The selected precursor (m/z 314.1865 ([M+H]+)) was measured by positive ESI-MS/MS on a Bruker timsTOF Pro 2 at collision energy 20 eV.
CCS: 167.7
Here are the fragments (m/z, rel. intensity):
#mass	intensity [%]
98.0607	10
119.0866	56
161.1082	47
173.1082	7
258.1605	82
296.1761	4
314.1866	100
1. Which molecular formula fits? C18H23N3O2
2. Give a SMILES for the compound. CCC(=O)N1CCC(c2nc(Cc3cc(C)ccc3C)no2)C1
3. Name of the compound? 1-(3-{3-[(2,5-dimethylphenyl)methyl]-1,2,4-oxadiazol-5-yl}pyrrolidin-1-yl)propan-1-one
